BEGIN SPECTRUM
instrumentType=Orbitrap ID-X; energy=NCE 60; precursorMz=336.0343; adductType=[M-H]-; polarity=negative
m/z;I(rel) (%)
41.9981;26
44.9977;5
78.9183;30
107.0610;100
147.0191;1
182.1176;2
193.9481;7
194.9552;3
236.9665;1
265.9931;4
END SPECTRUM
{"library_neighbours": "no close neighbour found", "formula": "C14H16BrN3O2", "precursor_ion": "C14H15BrN3O2-"}
